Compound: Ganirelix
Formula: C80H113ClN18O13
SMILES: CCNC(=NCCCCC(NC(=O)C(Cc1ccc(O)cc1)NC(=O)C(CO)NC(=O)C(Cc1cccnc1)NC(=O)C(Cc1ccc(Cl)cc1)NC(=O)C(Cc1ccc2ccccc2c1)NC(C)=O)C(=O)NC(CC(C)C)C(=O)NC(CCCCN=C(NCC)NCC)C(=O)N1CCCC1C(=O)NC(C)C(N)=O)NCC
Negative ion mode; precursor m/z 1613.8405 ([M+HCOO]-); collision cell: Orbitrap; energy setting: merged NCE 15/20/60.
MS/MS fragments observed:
<mzs>69.046 119.050 144.114 166.099 184.109</mzs>
<intensities>49 28 23 35 100</intensities>
